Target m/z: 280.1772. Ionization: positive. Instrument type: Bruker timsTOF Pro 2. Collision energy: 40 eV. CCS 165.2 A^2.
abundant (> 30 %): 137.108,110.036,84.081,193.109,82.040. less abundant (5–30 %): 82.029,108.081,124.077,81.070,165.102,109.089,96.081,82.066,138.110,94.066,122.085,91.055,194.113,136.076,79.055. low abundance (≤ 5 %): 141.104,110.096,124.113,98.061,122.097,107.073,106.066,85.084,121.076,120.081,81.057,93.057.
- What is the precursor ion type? [M+H]+
- Elemental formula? C13H21N5O2
- Assigned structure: CCNC(=O)CC1CCCCN1C(=O)c1cnnn1C
- Proposed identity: N-ethyl-2-[1-(1-methyl-1H-1,2,3-triazole-5-carbonyl)piperidin-2-yl]acetamide
